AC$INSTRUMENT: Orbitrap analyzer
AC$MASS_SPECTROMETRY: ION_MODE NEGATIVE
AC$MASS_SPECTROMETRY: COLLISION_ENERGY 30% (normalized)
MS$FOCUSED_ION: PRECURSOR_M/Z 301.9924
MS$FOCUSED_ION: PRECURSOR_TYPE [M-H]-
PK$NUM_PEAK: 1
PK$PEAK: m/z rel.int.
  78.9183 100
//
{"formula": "C13H10BrN3O", "precursor_ion": "C13H9BrN3O-", "fragments": "78.9183 Br-", "smiles": "O=C(NN=Cc1ccncc1)c1ccccc1Br", "name": "2-bromo-N'-[(E)-pyridin-4-ylmethylidene]benzohydrazide"}
